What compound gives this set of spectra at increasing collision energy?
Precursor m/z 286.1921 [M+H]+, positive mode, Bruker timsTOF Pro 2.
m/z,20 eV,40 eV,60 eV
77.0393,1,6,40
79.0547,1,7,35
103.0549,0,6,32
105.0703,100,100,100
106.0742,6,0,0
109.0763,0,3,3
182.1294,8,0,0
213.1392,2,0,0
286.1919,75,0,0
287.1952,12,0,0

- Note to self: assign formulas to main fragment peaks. 105.0703 C8H9+; 103.0549 C8H7+; 79.0547 C6H7+; 77.0393 C6H5+
- Molecular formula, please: C17H23N3O
- Enter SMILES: CNC(=O)CCc1c(C)nn(Cc2ccc(C)cc2)c1C
